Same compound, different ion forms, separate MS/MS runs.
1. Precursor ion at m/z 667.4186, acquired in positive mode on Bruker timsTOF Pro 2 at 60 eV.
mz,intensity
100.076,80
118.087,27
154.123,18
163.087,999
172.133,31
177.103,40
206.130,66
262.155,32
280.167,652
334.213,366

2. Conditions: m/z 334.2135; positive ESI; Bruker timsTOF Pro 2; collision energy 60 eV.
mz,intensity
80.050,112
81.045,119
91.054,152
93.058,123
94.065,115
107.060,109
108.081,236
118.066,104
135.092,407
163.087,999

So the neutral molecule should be 333.2057 from 667.4186 as [2M+H]+, 333.2062 from 334.2135 as [M+H]+.
{"formula": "C18H27N3O3", "fragments": "from the [M+H]+ precursor, 163.087 C9H11N2O+; 135.092 C8H11N2+; 108.081 C7H10N+; 93.058 C6H7N+; 91.054 C7H7+", "smiles": "O=C(c1n[nH]c2c1CCCCC2)N1CCOC(COCC2CC2)C1"}
